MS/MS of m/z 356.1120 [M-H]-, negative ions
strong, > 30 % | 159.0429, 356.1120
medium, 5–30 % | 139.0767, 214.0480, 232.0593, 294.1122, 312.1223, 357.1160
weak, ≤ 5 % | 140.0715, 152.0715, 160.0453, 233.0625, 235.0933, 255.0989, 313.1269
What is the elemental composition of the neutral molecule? C17H18F3NO4. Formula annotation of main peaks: 312.1223 C16H17F3NO2-, 232.0593 C10H9F3NO2-, 159.0429 C8H6F3-. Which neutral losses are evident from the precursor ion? CO2 (carbon dioxide) to 312.1223. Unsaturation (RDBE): 8. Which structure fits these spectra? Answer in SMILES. O=C(O)CN(Cc1ccc(C(F)(F)F)cc1)C(=O)C1CC2CCC1O2. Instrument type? Bruker timsTOF Pro 2. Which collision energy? 20 eV. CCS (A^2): 183.7.
